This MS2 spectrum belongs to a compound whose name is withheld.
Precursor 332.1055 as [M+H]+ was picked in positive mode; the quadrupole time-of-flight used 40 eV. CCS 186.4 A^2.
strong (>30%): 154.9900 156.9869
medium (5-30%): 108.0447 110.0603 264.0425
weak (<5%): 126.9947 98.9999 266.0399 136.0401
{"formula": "C18H18ClNO3", "smiles": "c1(NC(=O)c2ccc(O)c(Cl)c2)ccc(OC2CCCC2)cc1"}
